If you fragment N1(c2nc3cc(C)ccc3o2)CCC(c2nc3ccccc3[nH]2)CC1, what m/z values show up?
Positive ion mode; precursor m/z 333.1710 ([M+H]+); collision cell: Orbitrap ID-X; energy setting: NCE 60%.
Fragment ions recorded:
m/z 119.060;11(C7H7N2+) 131.060;16(C8H7N2+) 145.076;5(C9H9N2+) 156.068;21(C10H8N2+) 157.076;22(C10H9N2+) 159.092;14(C10H11N2+) 161.071;15(C9H9N2O+) 169.076;26(C11H9N2+) 170.084;28(C11H10N2+) 171.092;5(C11H11N2+) 183.092;14(C12H11N2+) 185.107;100(C12H13N2+)
